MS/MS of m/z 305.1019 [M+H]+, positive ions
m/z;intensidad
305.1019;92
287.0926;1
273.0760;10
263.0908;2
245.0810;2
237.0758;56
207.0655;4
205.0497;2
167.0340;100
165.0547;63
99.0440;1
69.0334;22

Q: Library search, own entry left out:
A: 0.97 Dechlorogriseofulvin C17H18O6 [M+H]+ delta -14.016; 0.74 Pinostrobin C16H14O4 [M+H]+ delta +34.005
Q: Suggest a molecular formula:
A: C16H16O6
Q: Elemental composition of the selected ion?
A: C16H17O6+
Q: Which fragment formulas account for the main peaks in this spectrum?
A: 237.0758 C12H13O5+, 167.0340 C8H7O4+, 165.0547 C9H9O3+
Q: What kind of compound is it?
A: Organoheterocyclic compounds > Benzofurans
Q: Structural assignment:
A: COC1=CC(=O)CC(C)C12Oc1cc(OC)cc(O)c1C2=O
Q: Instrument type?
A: Orbitrap ID-X
Q: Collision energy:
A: NCE 20
